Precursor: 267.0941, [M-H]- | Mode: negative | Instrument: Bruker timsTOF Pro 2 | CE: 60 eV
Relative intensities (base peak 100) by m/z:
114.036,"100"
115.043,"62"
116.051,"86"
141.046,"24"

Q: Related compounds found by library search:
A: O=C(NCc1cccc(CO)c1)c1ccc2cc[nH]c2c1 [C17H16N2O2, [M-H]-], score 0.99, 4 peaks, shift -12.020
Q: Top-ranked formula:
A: C16H13FN2O
Q: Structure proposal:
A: O=C(NCc1ccc(F)cc1)c1ccc2cc[nH]c2c1
Q: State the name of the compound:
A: N-[(4-fluorophenyl)methyl]-1H-indole-6-carboxamide
